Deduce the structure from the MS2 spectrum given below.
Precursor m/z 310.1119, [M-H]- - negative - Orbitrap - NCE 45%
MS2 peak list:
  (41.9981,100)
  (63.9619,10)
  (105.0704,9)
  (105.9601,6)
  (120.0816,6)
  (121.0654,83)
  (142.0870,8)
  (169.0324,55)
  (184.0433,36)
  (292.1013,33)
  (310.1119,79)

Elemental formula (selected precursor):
C15H20NO4S-
Which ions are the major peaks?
292.1013 C15H18NO3S-; 184.0433 C8H10NO2S-; 169.0324 C8H9O2S-; 63.9619 O2S-; 41.9981 CNO-
What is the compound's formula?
C15H21NO4S
Which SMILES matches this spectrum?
Cc1ccc(S(=O)(=O)NC(=O)C2CCOC(C)C2)c(C)c1
